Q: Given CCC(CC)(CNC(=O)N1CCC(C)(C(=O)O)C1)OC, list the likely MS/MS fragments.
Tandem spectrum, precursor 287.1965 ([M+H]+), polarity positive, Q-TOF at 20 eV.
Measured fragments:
strong (>30%): 255.171
medium (5-30%): 156.067 130.087 100.113 128.071
